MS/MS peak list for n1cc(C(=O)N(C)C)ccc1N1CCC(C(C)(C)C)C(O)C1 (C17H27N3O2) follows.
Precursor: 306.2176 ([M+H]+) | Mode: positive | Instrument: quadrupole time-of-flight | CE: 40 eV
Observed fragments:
[135.0562(19) | 149.0717(26) | 161.0721(18) | 166.0982(8) | 178.0983(100) | 187.0875(19) | 192.1134(9) | 204.1141(94) | 218.1300(9) | 231.1371(13) | 260.1766(12) | 288.2081(43)]
CCS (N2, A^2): 179.7
